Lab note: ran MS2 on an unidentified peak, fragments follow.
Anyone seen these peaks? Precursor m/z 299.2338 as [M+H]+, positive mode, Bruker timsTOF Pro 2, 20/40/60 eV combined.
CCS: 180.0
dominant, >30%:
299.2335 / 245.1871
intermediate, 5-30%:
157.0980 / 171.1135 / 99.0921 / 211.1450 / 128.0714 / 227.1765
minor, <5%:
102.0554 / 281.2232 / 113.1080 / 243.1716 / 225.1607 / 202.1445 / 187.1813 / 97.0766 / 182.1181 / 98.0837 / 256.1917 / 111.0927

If [M+H]+ is correct, the neutral compound is 299.2338 - 1.0073 = 298.2265 Da.
Q: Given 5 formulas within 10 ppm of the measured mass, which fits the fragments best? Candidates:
C16H30N2O3 +3.0 ppm, 98%
C14H27FN6 -5.4 ppm, 8%
C16H30F4 -6.2 ppm, 0%
C9H27FN8O2 +8.1 ppm, 6%
C11H28F2N6O -9.2 ppm, 1%
Assigning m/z 157.0980 as C7H13N2O2+ works for C16H30N2O3; the same peak has no subformula in C14H27FN6.
Fragment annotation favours C16H30N2O3, with a +3.0 ppm error and RDBE of 3.
What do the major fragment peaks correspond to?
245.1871 C12H25N2O3+, loss of C4H6
211.1450 C11H19N2O2+, loss of C5H12O
171.1135 C8H15N2O2+, loss of C8H16O
157.0980 C7H13N2O2+, loss of C9H18O
99.0921 C5H11N2+, loss of C11H20O3
Putative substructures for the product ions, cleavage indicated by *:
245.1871 *OCC(=O)N1CCN(CC(O)C(C)(C)C)CC1
211.1450 *CN1CCN(C(=O)COCC2CC2)CC1
99.0921 *CN1CCN(*)CC1
With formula C16H30N2O3, the structure that explains the spectrum is C(C)(C)(C)C(O)CN1CCN(C(=O)COCC2CC2)CC1.
